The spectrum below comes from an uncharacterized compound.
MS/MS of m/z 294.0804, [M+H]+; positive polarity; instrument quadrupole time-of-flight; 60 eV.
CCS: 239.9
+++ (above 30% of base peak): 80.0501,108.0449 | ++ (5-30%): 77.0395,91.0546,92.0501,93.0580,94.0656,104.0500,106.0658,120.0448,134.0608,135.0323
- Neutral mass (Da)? 293.0722
- What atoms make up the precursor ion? C14H16NO4S+
- Which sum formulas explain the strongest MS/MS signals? 120.0448 C7H6NO+, 108.0449 C6H6NO+, 94.0656 C6H8N+, 80.0501 C5H6N+, 77.0395 C6H5+
- The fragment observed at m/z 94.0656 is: C6H8N+
- If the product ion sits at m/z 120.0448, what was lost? C7H10O3S
- Characteristic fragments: 77.0395 = phenyl
- Which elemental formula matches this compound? C14H15NO4S
- From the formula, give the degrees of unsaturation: 8
- Which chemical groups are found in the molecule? amide, methoxy, benzene ring, furan
- Putative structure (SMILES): COc1ccccc1NC(=O)CS(=O)c1ccoc1C
